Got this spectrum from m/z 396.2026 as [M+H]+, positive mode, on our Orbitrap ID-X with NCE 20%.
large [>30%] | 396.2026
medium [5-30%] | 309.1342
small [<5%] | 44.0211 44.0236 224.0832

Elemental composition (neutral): C21H25N5O3
Note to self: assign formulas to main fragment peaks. 309.1342 C17H17N4O2+
Losses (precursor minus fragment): C4H9NO (morpholine) to 309.1342
Report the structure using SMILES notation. O=C(Cn1c(=O)n(-c2ccccc2)c2ncccc21)NCCCN1CCOCC1
Name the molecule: N-[3-(MORPHOLIN-4-YL)PROPYL]-2-{2-OXO-3-PHENYL-1H,2H,3H-IMIDAZO[4,5-B]PYRIDIN-1-YL}ACETAMIDE
